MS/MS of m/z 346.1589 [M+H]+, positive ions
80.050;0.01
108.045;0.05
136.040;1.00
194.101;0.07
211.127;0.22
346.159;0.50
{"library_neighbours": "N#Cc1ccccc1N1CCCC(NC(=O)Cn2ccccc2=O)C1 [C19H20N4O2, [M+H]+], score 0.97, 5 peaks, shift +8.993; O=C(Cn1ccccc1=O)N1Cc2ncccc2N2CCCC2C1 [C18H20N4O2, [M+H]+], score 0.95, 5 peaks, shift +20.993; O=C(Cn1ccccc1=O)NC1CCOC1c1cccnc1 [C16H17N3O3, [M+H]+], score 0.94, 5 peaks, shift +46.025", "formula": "C18H23N3O2S", "groups": "amide; pyridine; thiazole", "smiles": "n1(CC(=O)NCCc2nc(C3CCCCC3)cs2)ccccc1=O", "instrument": "Bruker timsTOF Pro 2", "collision_energy": "20 eV", "ccs": "178.0"}
